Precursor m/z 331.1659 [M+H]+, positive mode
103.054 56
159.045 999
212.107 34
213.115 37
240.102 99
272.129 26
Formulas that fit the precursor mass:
C18H28ClFS (+0.6 ppm), C18H22N2O4 (+2.0 ppm), C14H29F2O2PS (-2.3 ppm), C8H21ClF2N10 (-6.4 ppm); 47 CHNOPSFCl formulas within 10 ppm
MolecularFormula:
C18H22N2O4
Major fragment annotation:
240.102 C15H14NO2+, 213.115 C14H15NO+, 212.107 C14H14NO+, 159.045 C10H7O2+, 103.054 C8H7+
Total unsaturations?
9
Annotated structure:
C(OC)C1(C(=O)NC)CCCN1C(=O)c1cc2cccc(C)c2o1
Instrument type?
Bruker timsTOF Pro 2
Energy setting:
40 eV
CCS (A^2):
178.7
